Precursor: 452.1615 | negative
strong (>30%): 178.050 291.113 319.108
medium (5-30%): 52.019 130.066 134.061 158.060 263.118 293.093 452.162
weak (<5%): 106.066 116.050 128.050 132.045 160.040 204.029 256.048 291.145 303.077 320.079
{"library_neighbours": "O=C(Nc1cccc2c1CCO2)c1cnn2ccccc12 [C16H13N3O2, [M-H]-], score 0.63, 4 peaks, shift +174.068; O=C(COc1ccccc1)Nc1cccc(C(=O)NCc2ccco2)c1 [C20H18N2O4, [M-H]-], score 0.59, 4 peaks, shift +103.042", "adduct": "[M-H]-", "candidate_formulas": "C27H23N3O4 (-0.2 ppm), C22H23F4N3O3 (+2.7 ppm), C14H28ClF4N7OS (-2.9 ppm), C20H20FN9O3 (+3.2 ppm), C18H30Cl2FN5O3 (-4.8 ppm); 114 CHNOPSFCl formulas within 5 ppm", "formula": "C27H23N3O4", "precursor_ion": "C27H22N3O4-", "rdbe": "18", "smiles": "c1(C)ccccc1NC(=O)C1CCc2ccccc2N1C(=O)c1ccc2c(c1)C(=O)N(C)C2=O", "instrument": "Orbitrap ID-X", "collision_energy": "stepped or merged NCE 20/30/60"}
